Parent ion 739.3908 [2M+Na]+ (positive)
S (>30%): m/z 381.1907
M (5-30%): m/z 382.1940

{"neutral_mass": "358.2005", "formula": "C19H26N4O3", "fragments": "381.1907 C19H26N4NaO3+", "rdbe": "9", "instrument": "Bruker timsTOF Pro 2", "collision_energy": "60 eV", "ccs": "262.2"}
